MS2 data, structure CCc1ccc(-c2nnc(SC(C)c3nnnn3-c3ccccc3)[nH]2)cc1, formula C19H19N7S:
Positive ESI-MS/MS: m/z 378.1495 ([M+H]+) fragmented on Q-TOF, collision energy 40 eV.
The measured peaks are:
  '117.0578' '3'
  '131.0738' '5'
  '132.0814' '43'
  '145.0770' '12'
  '173.1077' '2'
  '174.1037' '7' = C10H12N3+
  '198.1031' '3'
  '204.0597' '4' = C10H10N3S+
  '206.0756' '11' = C10H12N3S+
  '217.0672' '4' = C11H11N3S+
  '232.0912' '100' = C12H14N3S+
